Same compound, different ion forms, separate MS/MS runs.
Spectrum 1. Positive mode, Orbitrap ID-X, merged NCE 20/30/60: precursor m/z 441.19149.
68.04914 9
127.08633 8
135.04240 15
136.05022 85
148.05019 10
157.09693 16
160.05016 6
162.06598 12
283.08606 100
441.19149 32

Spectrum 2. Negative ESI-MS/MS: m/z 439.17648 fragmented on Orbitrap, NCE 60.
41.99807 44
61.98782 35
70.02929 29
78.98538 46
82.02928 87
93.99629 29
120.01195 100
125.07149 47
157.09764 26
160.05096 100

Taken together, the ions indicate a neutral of 440.1842 from 441.19149 as [M+H]+, 440.1838 from 439.17648 as [M-H]-.
Q: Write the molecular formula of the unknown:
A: C18H28N6O5S
Q: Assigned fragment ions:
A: from the [M+H]+ precursor, 283.08606 C11H15N4O3S+; 162.06598 C8H8N3O+; 157.09693 C7H13N2O2+; 148.05019 C7H6N3O+; 136.05022 C6H6N3O+
Q: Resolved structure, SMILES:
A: COCCN1CCN(C(=O)Nc2ccc(N3CCN(S(C)(=O)=O)CC3)nc2)CC1=O
